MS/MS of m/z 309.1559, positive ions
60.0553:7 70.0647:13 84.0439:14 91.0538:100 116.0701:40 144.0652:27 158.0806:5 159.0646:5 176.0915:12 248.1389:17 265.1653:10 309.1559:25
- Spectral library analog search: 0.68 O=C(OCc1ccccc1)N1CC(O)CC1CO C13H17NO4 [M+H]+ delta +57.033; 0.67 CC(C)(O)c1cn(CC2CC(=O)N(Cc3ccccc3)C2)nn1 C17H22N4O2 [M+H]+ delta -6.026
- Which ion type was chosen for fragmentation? [M+H]+
- What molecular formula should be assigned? C14H20N4O4
- Fragmentation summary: 265.1653 C13H21N4O2+; 248.1389 C13H18N3O2+; 176.0915 C7H14NO4+; 144.0652 C6H10NO3+; 116.0701 C5H10NO2+; 91.0538 C7H7+; 84.0439 C4H6NO+; 70.0647 C4H8N+
- What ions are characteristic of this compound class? 91.0538 = benzyl/tropylium
- Assigned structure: NC(N)=NCCCC(NC(=O)OCc1ccccc1)C(=O)O
- Which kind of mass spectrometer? Orbitrap ID-X
- Which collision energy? NCE 30%
